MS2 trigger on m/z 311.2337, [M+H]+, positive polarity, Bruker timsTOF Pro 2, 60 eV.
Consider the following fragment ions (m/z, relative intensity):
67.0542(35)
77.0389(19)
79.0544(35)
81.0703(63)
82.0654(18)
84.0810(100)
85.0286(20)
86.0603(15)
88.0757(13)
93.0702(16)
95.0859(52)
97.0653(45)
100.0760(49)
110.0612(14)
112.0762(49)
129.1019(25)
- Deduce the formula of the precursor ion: C17H31N2O3+
- MS2 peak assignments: 112.0762 C6H10NO+, 100.0760 C5H10NO+, 97.0653 C6H9O+, 95.0859 C7H11+, 84.0810 C5H10N+, 81.0703 C6H9+, 79.0544 C6H7+, 67.0542 C5H7+
- Label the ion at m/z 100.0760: C5H10NO+
- Any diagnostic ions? 100.0760 = methylene-morpholinium
- Suggest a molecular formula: C17H30N2O3
- Inferred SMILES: C1CCCC(CCC(=O)N2CC(C)C(N3CCOCC3)C2)O1
